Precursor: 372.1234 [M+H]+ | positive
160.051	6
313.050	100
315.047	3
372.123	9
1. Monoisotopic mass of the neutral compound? 371.1149
2. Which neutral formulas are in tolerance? C15H18F5NO4 (+1.4 ppm), C18H20F3NO2S (-1.5 ppm), C18H18ClN5O2 (+3.3 ppm), C13H23FNO8P (+4.3 ppm), C10H17ClF3N9O (-9.6 ppm); 105 CHNOPSFCl formulas within 10 ppm
3. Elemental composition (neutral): C18H18ClN5O2
4. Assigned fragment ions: 313.050 C15H10ClN4O2+, 160.051 C8H6N3O+
5. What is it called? N-[3-chloro-4-(propylcarbamoyl)phenyl]-1-methyl-1H-pyrazolo[4,3-b]pyridine-6-carboxamide
6. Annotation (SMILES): CCCNC(=O)c1ccc(NC(=O)c2cnc3cnn(C)c3c2)cc1Cl
7. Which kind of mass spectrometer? Bruker timsTOF Pro 2
8. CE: 20 eV
9. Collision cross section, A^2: 190.0
